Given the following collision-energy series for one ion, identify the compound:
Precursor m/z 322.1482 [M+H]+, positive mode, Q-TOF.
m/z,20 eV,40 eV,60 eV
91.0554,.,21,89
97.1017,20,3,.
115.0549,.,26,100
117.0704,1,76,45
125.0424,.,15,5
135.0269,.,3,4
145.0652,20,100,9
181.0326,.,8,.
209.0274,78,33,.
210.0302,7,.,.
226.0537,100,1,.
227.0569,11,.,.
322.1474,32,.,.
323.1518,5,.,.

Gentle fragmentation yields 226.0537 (C10H12NO3S+) as the main ion, while stronger fragmentation makes 115.0549 (C9H7+) the main ion.
Main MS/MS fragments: 226.0537 C10H12NO3S+; 209.0274 C10H9O3S+; 145.0652 C10H9O+; 125.0424 C7H9S+; 117.0704 C9H9+; 115.0549 C9H7+; 97.1017 C7H13+; 91.0554 C7H7+. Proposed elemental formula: C17H23NO3S. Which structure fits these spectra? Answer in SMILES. CCC1(CNC(=O)C2Cc3cc(C)ccc3S2(=O)=O)CCC1. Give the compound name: N-[(1-ethylcyclobutyl)methyl]-5-methyl-1,1-dioxo-2,3-dihydro-1lambda6-benzothiophene-2-carboxamide.
